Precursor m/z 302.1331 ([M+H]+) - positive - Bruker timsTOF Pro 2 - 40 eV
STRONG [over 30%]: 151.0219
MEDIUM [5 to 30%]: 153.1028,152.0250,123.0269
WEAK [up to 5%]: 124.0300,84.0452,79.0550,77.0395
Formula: C16H19N3OS
Name: N-[6-methyl-2-(propan-2-yl)pyrimidin-4-yl]-4-(methylsulfanyl)benzamide
Smiles: CSc1ccc(C(=O)Nc2cc(C)nc(C(C)C)n2)cc1
